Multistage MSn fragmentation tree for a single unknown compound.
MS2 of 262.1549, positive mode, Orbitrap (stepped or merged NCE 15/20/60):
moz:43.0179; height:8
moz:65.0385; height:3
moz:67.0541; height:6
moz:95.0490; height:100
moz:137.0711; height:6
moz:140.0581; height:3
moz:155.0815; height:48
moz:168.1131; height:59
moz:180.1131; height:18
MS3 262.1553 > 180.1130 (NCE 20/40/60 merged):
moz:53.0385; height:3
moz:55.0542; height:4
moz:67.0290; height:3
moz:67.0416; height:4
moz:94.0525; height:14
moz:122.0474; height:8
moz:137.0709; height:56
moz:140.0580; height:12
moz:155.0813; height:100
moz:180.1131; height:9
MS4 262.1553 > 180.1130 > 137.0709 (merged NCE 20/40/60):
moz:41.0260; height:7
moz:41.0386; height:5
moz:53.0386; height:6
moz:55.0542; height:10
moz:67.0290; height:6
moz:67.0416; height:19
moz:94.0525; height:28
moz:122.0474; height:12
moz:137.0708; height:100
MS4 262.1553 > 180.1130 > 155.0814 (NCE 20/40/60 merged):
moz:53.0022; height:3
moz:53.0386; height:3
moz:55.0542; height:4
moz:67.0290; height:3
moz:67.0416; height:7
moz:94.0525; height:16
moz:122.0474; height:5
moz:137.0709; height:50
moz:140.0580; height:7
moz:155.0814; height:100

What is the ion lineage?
C14H20N3O2+ -(C5H6O)-> C9H14N3O+ -(C2H5N)-> C7H9N2O+
1. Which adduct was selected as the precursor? [M+H]+
2. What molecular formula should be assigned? C14H19N3O2
3. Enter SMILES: c1(CN(C)C(=O)c2cc(C(C)C)[nH]n2)ccc(C)o1
